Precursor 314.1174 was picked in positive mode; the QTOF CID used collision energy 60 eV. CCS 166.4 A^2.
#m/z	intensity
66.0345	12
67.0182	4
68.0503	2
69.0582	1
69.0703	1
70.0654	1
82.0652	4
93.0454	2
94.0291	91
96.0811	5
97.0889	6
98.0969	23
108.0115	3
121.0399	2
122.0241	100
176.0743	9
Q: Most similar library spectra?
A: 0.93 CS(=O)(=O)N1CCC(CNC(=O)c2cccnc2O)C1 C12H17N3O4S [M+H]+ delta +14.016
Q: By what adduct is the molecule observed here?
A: [M+H]+
Q: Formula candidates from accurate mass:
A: C12H17FN5O2P (-0.8 ppm), C13H19N3O4S (+1.6 ppm), C15H20ClNO4 (+6.5 ppm), C15H17F2NO4 (-7.8 ppm); 47 CHNOPSFCl formulas within 10 ppm
Q: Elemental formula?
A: C13H19N3O4S
Q: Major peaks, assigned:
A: 176.0743 C7H14NO2S+, 122.0241 C6H4NO2+, 98.0969 C6H12N+, 97.0889 C6H11N+, 96.0811 C6H10N+, 94.0291 C5H4NO+, 67.0182 C4H3O+, 66.0345 C4H4N+
Q: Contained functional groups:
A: amide, sulfonamide, pyridine, piperidine
Q: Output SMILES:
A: CS(=O)(=O)N1CCC(CNC(=O)c2cccnc2O)CC1
